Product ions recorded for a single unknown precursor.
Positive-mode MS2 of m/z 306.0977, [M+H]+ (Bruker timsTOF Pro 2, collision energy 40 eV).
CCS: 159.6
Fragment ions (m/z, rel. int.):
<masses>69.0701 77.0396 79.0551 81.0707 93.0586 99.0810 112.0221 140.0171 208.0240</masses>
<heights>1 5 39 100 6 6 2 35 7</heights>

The [M+H]+ assignment implies a neutral mass of 306.0977 - 1.0073 = 305.0904 Da.
formula_candidates=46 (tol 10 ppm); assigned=C13H17F2NO3S; error=+2.3 ppm; rdbe=5
Fragments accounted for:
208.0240 C7H8F2NO2S+, loss of C6H10O
99.0810 C6H11O+, loss of C7H7F2NO2S
81.0707 C6H9+, loss of C7H9F2NO3S
For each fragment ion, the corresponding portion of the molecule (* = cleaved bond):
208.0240 *Nc1ccccc1S(=O)(=O)C(F)F
99.0810 *C1CCCOCC1
Formula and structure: C13H17F2NO3S; C1CCC(Nc2ccccc2S(=O)(=O)C(F)F)CCO1
Stereochemistry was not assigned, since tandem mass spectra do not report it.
